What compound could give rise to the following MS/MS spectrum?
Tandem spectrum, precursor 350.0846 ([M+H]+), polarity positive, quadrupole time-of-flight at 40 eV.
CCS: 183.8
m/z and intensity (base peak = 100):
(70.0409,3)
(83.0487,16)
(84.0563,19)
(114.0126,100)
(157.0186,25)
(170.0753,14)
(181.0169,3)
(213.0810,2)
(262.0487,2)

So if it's [M+H]+, the molecule itself is 350.0846 - 1.0073 = 349.0773 Da.
Only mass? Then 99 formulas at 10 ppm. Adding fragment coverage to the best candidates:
C20H15NO3S +0.2 ppm, 100%
C12H19N3O5S2 +2.0 ppm, 100%
C15H16ClN5OS +2.6 ppm, 100%
Fragment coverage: C15H16ClN5OS equals C20H15NO3S. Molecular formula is C15H16ClN5OS (+2.6 ppm, RDBE 10).
How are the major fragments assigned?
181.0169 C8H6ClN2O+, loss of C7H11N3S
170.0753 C7H12N3S+, loss of C8H5ClN2O
114.0126 C3H4N3S+, loss of C12H13ClN2O
84.0563 C3H6N3+, loss of C12H11ClN2OS
Final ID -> CC(C)Cn1ncnc1CSc1nnc(-c2ccccc2Cl)o1 | C15H16ClN5OS
